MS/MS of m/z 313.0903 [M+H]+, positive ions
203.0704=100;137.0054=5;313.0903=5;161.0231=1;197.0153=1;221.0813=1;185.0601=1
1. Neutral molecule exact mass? 312.0820
2. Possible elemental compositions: C12H15F3O6 (+3.0 ppm), C18H16O3S (+3.2 ppm), C10H12N6O6 (+3.8 ppm); 31 CHNOPSFCl formulas within 5 ppm
3. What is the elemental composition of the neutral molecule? C18H16O3S
4. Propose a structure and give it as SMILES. CC1(C)C=Cc2c(ccc(C(=O)C=Cc3cccs3)c2O)O1
5. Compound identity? SYP-5
6. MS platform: Orbitrap ID-X
7. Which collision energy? NCE 30
